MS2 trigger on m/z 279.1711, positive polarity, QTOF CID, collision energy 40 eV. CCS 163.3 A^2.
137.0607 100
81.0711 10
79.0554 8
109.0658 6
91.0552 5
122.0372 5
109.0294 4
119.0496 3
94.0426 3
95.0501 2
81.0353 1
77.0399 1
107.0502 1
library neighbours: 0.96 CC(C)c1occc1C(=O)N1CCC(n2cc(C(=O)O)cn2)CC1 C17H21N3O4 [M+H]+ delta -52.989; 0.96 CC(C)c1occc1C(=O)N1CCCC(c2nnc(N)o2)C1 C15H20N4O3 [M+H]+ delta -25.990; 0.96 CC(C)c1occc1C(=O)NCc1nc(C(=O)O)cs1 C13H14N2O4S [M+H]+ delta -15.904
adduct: [M+H]+
candidate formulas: C8H22N8OS (+0.3 ppm), C15H22N2O3 (+2.8 ppm), C13H19FN6 (-6.1 ppm), C15H22F4 (-7.0 ppm), C8H19FN8O2 (+8.4 ppm); 13 CHNOPSFCl formulas within 10 ppm
formula: C15H22N2O3
rdbe: 6
groups: amide, pyrrolidine, furan
smiles: CC(C)c1occc1C(=O)N1CCC(C(=O)N(C)C)C1
